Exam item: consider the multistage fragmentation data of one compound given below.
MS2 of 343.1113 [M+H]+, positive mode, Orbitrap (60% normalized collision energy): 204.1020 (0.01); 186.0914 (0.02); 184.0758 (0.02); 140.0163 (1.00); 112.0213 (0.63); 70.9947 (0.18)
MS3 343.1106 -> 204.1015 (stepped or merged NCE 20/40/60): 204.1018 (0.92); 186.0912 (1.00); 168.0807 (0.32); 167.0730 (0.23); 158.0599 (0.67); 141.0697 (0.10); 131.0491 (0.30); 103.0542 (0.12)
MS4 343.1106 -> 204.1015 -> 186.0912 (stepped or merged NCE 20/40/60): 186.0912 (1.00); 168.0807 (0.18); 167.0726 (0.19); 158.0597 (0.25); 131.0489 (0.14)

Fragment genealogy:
C18H19N2O3S+ -(C6H5NOS)-> C12H14NO2+ -(H2O)-> C12H12NO+
Neutral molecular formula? C18H18N2O3S
Please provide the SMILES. Cc1nc(C)c(C(=O)N2CCCC3(C2)OC(=O)c2ccccc23)s1
